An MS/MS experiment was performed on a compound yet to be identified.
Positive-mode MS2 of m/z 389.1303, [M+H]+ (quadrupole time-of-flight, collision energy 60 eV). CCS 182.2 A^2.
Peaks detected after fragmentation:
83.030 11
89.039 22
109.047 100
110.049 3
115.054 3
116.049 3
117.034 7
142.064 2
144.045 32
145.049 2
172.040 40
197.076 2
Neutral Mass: 388.1223
Precursor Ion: C23H18FN2O3+
Formula: C23H17FN2O3
Rdbe: 16
Groups: amide, benzene ring, pyridine, aryl fluoride
Smiles: [nH]1cc(C(=O)Nc2cccc(OCc3cccc(F)c3)c2)c2ccccc2c1=O
